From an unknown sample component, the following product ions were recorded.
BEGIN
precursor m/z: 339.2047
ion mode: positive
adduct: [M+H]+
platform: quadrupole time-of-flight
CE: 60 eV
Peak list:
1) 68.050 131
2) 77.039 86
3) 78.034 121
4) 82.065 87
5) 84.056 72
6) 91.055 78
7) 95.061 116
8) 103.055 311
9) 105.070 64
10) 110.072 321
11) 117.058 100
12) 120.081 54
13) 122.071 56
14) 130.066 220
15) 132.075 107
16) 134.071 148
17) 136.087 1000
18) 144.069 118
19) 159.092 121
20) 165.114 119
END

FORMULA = C17H22N8
SMILES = Cc1nc2n(n1)CC(NCc1nnnn1-c1c(C)cccc1C)CC2
